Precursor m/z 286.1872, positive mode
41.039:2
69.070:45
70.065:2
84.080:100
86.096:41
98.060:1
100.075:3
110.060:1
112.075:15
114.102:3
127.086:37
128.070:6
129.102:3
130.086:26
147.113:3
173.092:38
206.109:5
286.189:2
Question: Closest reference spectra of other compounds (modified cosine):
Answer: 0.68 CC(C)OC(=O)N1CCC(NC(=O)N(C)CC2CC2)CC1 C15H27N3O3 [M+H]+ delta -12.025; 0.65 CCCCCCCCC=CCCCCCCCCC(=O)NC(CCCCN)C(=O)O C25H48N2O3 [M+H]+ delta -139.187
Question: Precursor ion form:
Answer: [M+H]+
Question: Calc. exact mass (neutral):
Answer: 285.1801
Question: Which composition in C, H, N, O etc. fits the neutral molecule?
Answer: C12H23N5O3
Question: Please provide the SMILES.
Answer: CC1(CCCNC(=O)NCCCCC(N)C(=O)O)N=N1
Question: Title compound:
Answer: DiZPK
Question: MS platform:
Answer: Orbitrap ID-X
Question: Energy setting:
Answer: NCE 20
